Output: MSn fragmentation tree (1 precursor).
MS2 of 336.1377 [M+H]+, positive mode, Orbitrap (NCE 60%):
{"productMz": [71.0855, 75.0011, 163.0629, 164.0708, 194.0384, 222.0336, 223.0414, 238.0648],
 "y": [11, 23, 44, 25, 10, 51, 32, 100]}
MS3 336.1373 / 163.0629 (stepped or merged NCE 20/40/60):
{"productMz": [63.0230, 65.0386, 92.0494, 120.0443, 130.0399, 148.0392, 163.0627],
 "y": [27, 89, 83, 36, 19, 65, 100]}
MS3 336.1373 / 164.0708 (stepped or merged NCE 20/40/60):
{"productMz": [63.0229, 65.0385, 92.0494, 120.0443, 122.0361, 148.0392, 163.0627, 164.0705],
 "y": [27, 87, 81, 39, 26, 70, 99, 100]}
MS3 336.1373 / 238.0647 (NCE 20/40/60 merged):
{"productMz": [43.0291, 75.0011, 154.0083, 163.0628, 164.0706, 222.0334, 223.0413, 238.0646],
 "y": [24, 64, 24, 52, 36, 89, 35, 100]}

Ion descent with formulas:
C16H22N3O3S+, minus C6H10O gives C10H12N3O2S+
- MolecularFormula: C16H21N3O3S
- Tentative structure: c1(OC)ccc(-c2nnc(NC(=O)C(CC)CC)s2)cc1OC
